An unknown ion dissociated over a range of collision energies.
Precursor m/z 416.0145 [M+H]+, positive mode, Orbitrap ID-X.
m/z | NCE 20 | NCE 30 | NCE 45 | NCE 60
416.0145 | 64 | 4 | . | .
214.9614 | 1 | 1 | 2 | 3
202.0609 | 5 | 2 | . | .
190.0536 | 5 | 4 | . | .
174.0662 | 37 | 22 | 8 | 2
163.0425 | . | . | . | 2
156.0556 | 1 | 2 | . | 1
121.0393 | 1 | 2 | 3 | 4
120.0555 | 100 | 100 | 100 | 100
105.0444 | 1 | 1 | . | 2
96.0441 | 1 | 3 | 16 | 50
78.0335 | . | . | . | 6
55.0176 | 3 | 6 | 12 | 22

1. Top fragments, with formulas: 174.0662 C9H8N3O+; 120.0555 C6H6N3+
2. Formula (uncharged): C17H11BrFN5O2
3. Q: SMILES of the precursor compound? Fc1ccc(Br)cc1-c1noc(CCc2nc(-c3ccccn3)no2)n1
